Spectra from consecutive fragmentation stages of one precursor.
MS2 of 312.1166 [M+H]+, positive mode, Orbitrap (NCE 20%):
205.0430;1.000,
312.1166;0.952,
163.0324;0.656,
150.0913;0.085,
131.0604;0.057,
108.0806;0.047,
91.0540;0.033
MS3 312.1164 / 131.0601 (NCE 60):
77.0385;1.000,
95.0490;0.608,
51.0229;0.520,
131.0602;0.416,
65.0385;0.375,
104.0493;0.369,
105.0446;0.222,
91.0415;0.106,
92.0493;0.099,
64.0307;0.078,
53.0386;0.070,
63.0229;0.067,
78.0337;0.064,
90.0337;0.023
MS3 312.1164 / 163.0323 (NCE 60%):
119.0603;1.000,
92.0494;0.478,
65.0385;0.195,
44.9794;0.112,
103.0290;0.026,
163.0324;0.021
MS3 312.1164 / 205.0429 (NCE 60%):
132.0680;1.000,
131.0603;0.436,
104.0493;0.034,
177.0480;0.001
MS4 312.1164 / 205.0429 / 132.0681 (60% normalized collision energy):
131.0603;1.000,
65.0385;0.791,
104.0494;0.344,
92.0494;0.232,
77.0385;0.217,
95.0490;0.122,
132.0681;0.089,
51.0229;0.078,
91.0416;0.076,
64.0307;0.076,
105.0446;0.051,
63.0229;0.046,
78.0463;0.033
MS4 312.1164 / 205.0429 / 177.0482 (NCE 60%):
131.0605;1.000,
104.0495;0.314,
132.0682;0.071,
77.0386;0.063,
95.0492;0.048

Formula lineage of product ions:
C17H18N3OS+, minus C9H11NOS gives C8H7N2+
C17H18N3OS+, minus C9H11NO gives C8H7N2S+
C17H18N3OS+, minus C7H9N gives C10H9N2OS+, minus C2HOS gives C8H8N2+
C17H18N3OS+, minus C7H9N gives C10H9N2OS+, minus CO gives C9H9N2S+
Question: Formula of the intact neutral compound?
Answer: C17H17N3OS
Question: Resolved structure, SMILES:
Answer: c1cccc(CNC(=O)CSCc2nc3ccccc3[nH]2)c1
